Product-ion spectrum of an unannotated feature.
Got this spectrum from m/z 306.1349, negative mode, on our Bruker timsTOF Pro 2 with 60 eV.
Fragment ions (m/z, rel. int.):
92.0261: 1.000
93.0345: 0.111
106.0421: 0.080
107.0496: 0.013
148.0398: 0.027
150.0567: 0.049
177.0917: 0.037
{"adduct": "[M-H]-", "formula": "C16H21NO5", "smiles": "CN(CCC(=O)O)C(=O)c1cccc(OCC2CCCO2)c1"}
